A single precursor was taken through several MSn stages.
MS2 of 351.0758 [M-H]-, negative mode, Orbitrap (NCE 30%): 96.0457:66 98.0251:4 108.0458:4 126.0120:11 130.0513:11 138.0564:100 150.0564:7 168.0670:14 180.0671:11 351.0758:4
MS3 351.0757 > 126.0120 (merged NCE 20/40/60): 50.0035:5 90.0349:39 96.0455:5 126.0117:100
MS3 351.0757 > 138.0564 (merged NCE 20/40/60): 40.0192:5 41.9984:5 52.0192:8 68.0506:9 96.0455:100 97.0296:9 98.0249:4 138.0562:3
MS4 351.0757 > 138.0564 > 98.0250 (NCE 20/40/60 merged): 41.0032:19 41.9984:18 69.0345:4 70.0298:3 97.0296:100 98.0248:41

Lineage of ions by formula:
C16H16ClN2O5- -(C10H11NO5)-> C6H5ClN-
C16H16ClN2O5- -(C9H8ClNO3)-> C7H8NO2- -(C3H4)-> C4H4NO2-
Candidate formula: C16H17ClN2O5. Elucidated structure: O=C(NC1(C(=O)O)CCOC1)C1CC(=O)N(c2ccccc2Cl)C1.
